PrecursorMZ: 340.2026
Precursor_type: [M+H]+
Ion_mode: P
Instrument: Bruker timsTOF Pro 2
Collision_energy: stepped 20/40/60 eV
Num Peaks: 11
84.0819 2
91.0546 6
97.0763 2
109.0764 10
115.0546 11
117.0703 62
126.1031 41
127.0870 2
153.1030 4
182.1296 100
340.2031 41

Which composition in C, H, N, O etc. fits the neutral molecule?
C20H25N3O2
Compound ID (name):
2-(2,3-dihydro-1H-inden-1-yl)-1-[3-(5-ethyl-1,2,4-oxadiazol-3-yl)piperidin-1-yl]ethan-1-one
Best-matching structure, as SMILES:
CCc1nc(C2CCCN(C(=O)CC3CCc4ccccc43)C2)no1
